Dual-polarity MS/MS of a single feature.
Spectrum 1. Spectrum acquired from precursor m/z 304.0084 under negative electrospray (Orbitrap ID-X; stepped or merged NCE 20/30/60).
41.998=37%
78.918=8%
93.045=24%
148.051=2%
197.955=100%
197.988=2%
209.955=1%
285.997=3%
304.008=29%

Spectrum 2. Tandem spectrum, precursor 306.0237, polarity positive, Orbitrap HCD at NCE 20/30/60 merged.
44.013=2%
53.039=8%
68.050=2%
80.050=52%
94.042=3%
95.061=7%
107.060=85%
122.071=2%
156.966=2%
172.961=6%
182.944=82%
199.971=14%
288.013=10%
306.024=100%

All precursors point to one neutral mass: 305.0157 from 304.0084 as [M-H]-, 305.0164 from 306.0237 as [M+H]+.
1. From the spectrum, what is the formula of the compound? C13H12BrN3O
2. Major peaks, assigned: from the [M+H]+ precursor, 288.013 C13H11BrN3+; 199.971 C7H7BrNO+; 182.944 C7H4BrO+; 107.060 C6H7N2+; 80.050 C5H6N+
3. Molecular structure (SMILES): O=C(c1ccc(Br)cc1)N1CCc2nc[nH]c2C1
